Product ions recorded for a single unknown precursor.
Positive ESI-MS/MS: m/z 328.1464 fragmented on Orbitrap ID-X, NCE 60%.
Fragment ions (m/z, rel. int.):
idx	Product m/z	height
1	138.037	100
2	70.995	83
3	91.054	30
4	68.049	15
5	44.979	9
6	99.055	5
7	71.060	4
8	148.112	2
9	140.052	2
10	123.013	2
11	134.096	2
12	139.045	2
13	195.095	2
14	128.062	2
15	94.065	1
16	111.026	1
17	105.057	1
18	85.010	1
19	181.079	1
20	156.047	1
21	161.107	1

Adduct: [M+H]+
Formula: C18H21N3OS
Smiles: O=C1CN(Cc2csc(C3CC3)n2)CCN1Cc1ccccc1
